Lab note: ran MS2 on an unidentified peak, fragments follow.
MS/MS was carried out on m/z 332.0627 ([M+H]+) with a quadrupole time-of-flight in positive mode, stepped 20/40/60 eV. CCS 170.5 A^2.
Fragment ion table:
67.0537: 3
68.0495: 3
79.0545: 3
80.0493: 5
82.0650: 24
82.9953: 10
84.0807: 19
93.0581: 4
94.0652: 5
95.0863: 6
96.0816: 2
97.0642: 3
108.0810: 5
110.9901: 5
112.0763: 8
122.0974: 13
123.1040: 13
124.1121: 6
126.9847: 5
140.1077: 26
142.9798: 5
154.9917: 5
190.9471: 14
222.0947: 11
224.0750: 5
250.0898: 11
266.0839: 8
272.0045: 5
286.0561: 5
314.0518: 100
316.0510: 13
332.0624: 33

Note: [M+H]+ assumed; M = 332.0627 - 1.0073 = 331.0554 Da.
87 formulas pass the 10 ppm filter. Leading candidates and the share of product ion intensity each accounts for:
C12H15FN3O3PS -0.5 ppm, 95%
C13H15ClFN3O2S -1.0 ppm, 95%
C13H17NO5S2 +1.8 ppm, 95%
C14H19ClNO2PS -2.5 ppm, 95%
Parsimony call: C13H17NO5S2 (+1.8 ppm, RDBE 6) beats C12H15FN3O3PS, which covers the fragments equally but needs more heteroatom kinds.
The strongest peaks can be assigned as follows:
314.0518 C13H16NO4S2+, loss of water (H2O)
190.9471 C5H3O4S2+, loss of C8H15NO
140.1077 C8H14NO+, loss of C5H4O4S2
123.1040 C8H13N+, loss of C5H5O5S2
122.0974 C8H12N+, loss of C5H6O5S2
112.0763 C6H10NO+, loss of C7H8O4S2
84.0807 C5H10N+, loss of C8H8O5S2; tetrahydropyridinium (piperidine type)
82.9953 C4H3S+, loss of C9H15NO5S
82.0650 C5H8N+, loss of C8H10O5S2
Fragment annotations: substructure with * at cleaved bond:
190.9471 *S(=O)(=O)c1csc(C(=O)O)c1
140.1077 *N1CCC(C2(O)CC2)CC1
123.1040 *N1CCC(C2(*)CC2)CC1
122.0974 *N1CCC(C2(*)CC2)CC1
Pretty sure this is O=C(O)c1cc(S(=O)(=O)N2CCC(C3(O)CC3)CC2)cs1 - formula checks out as C13H17NO5S2.
